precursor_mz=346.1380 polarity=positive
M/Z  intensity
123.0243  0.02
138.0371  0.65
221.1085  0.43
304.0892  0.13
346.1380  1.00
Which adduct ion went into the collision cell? [M+H]+
Empirical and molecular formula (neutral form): C18H20FN3OS
Which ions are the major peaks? 221.1085 C12H14FN2O+; 138.0371 C7H8NS+
Rings/DBs: 10
Notes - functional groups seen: amide, tertiary amine, benzene ring, piperazine, thiazole, aryl fluoride
Proposed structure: O=C(c1ccc(F)cc1)N1CCN(Cc2nc(C3CC3)cs2)CC1
Instrument: Orbitrap ID-X
Which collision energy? 20% (normalized)
